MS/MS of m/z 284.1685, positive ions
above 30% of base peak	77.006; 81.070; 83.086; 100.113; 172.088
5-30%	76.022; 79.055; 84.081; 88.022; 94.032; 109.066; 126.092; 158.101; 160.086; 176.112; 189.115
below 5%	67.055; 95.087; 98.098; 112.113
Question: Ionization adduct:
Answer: [M+H-H2O]+
Question: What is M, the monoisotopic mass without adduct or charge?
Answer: 301.1712
Question: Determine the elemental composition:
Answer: C15H27NO3S
Question: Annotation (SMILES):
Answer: CCC1(CC)CN(C(=O)CC2(O)CCCC2)CCS1=O
Question: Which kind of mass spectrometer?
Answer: Bruker timsTOF Pro 2
Question: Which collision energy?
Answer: 40 eV
Question: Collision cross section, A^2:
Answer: 165.6
